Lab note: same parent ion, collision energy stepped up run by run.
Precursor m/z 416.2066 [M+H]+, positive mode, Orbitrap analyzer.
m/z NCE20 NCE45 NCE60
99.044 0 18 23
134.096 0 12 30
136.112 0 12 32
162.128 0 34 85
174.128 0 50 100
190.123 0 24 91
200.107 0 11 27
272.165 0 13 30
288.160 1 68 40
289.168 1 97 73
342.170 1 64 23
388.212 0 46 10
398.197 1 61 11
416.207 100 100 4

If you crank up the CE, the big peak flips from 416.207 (C23H30NO6+) to 174.128 (C12H16N+).
Fragment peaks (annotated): 398.197 C23H28NO5+, 388.212 C22H30NO5+, 342.170 C20H24NO4+, 289.168 C17H23NO3+, 288.160 C17H22NO3+, 272.165 C17H22NO2+, 200.107 C13H14NO+, 190.123 C12H16NO+
Top-ranked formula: C23H29NO6
Annotated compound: Protostemotinine
Give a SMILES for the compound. COC1=C(C)C(=O)OC12C(=O)C(C)=C1CCCCN3C(C4CC(C)C(=O)O4)CCC132
